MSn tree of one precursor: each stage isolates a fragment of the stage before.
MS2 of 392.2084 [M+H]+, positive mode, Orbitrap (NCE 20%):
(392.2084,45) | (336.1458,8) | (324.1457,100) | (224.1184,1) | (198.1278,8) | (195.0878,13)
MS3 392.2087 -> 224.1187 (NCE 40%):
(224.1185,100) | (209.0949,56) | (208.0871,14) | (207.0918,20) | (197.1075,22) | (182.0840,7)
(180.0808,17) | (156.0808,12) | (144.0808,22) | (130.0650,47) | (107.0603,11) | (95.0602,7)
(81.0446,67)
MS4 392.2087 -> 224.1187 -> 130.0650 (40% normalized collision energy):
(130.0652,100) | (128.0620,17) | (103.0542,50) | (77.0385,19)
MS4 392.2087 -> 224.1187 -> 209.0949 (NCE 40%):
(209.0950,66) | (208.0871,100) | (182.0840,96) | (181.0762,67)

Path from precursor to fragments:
C22H26N5O2+ -(C8H12N2O2)-> C14H14N3+ -(C5H6N2)-> C9H8N+
C22H26N5O2+ -(C8H12N2O2)-> C14H14N3+ -(CH3)-> C13H11N3+
FORMULA	C22H25N5O2
SMILES	C=CC(C)(C)C12CC3C(=O)NC(Cc4cnc[nH]4)C(=O)N3C1Nc1ccccc12
NAME	3,12-Dihydroroquefortine
